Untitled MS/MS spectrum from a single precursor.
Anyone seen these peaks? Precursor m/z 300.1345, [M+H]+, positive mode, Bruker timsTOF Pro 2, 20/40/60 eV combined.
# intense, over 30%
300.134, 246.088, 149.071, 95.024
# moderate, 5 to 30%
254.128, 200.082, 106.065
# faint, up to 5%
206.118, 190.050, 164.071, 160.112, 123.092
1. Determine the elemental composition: C16H17N3O3
2. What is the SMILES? O=C(O)Cc1ccc(NC(=O)c2cnn(CC3CC3)c2)cc1
